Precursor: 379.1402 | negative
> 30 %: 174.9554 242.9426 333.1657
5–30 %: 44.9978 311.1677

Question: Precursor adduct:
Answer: [M+Cl]-
Question: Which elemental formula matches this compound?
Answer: C15H20N8O2
Question: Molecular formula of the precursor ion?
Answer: C15H20ClN8O2-
Question: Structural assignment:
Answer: CN(C)CC(=O)N1CCN(C(=O)c2ccc(-n3cnnn3)cn2)CC1
Question: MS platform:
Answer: Orbitrap ID-X
Question: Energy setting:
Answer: NCE 15
